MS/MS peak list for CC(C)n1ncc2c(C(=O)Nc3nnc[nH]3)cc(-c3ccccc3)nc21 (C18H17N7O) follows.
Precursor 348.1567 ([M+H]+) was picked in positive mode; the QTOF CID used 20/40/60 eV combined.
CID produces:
Medium:
195.079, 288.100 [C15H10N7+]
Large:
194.072 [C12H8N3+], 196.087 [C12H10N3+], 306.110 [C15H12N7O+], 348.156 [C18H18N7O+]
Collision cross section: 188.2
